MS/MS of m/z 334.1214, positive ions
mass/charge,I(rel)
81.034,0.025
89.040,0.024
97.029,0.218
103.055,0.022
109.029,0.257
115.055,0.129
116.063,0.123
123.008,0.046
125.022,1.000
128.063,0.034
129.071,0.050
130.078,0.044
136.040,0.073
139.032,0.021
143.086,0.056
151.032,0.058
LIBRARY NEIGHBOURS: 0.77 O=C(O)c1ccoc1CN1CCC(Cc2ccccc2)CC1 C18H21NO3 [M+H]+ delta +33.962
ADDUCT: [M+H]+
CANDIDATE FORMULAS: C18H20ClNO3 (+2.9 ppm), C21H16FNO2 (-7.2 ppm), C10H21F2N3O5S (-8.6 ppm), C10H25FN3O2PS2 (+9.4 ppm), C11H25ClNO6P (+10.0 ppm); 67 CHNOPSFCl formulas within 10 ppm
FORMULA: C18H20ClNO3
GROUPS: carboxylic acid; tertiary amine; benzene ring; pyrrolidine; furan; aryl chloride
SMILES: CC1(C)C(c2ccc(Cl)cc2)CCN1Cc1ccoc1C(=O)O
NAME: 3-{[3-(4-chlorophenyl)-2,2-dimethylpyrrolidin-1-yl]methyl}furan-2-carboxylic acid
INSTRUMENT: Bruker timsTOF Pro 2
COLLISION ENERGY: 60 eV
CCS: 176.2
